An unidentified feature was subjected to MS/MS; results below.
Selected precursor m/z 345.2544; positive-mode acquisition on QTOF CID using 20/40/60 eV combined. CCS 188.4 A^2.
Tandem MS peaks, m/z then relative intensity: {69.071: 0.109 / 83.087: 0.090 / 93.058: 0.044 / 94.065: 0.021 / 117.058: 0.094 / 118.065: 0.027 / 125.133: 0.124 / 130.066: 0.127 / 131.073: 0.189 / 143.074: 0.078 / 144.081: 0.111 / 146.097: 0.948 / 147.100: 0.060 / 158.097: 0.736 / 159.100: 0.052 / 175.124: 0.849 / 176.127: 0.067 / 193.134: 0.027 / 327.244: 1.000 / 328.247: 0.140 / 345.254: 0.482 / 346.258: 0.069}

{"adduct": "[M+H]+", "formula": "C21H32N2O2", "name": "4-[(pyridin-2-yl)methyl]-1-(3,3,5-trimethylcyclohexanecarbonyl)piperidin-4-ol", "smiles": "CC1CC(C(=O)N2CCC(O)(Cc3ccccn3)CC2)CC(C)(C)C1"}
